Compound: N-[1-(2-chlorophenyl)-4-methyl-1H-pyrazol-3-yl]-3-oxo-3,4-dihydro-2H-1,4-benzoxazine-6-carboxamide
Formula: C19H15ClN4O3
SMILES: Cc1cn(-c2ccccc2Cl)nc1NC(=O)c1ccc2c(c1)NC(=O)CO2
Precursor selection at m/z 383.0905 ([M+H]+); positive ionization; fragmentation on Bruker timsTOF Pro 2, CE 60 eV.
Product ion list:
S (30-100%): 106.029 148.040 176.035
M (5-30%): 77.040 78.035 92.050 105.034 111.000 120.045 138.011 155.061 216.033 337.085
W (0-5%): 164.027
CCS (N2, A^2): 195.3
